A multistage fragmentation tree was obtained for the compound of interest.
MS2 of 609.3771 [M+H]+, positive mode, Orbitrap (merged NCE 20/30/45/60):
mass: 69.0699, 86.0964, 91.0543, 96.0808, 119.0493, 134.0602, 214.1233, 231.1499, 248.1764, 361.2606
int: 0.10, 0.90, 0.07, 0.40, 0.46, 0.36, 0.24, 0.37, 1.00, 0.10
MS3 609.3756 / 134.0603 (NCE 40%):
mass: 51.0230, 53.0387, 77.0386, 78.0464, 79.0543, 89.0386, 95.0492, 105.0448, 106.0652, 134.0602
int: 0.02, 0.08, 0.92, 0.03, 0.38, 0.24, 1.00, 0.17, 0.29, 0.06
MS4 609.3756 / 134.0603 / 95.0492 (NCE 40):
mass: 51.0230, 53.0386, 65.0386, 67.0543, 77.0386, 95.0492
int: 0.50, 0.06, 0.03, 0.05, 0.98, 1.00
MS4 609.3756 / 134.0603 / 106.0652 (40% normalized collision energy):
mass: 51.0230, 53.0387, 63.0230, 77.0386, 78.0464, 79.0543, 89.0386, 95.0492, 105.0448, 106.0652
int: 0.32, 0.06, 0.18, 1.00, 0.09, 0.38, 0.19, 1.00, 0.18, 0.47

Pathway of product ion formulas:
C33H49N6O5+, minus C25H41N5O4 gives C8H8NO+, minus C2HN gives C6H7O+
C33H49N6O5+, minus C25H41N5O4 gives C8H8NO+, minus CO gives C7H8N+
Q: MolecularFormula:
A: C33H48N6O5
Q: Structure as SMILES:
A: CCC(C)C(NC(=O)C(CC1CCCCC1)NC(=O)c1ccno1)C(=O)NCc1cccc(C(=O)N2CCC(CN)CC2)c1
